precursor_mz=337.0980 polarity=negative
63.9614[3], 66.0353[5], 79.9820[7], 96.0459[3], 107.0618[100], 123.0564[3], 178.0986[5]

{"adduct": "[M-H]-", "formula": "C14H18N4O4S", "rdbe": "8", "smiles": "Cc1cccc(NC(=O)C(C)NS(=O)(=O)c2c(C)noc2C)n1", "instrument": "Bruker timsTOF Pro 2", "collision_energy": "60 eV", "ccs": "177.6"}
